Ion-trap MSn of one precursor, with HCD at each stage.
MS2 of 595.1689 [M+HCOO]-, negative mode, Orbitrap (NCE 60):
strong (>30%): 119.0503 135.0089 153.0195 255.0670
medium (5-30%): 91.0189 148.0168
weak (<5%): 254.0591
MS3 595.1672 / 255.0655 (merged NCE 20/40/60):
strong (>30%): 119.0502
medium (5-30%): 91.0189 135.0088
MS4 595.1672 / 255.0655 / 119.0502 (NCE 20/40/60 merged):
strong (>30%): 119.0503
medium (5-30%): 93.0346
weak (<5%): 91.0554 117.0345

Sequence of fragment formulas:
C27H31O15-, minus C12H20O11 gives C15H11O4-, minus C7H4O3 gives C8H7O-
{"formula": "C26H30O13", "np_class": "Shikimates and Phenylpropanoids > Flavonoids > Chalcones", "smiles": "O=C(C=Cc1ccc(OC2OC(CO)C(O)C(O)C2OC2OCC(O)(CO)C2O)cc1)c1ccc(O)cc1O", "name": "Isoliquiritin apioside"}
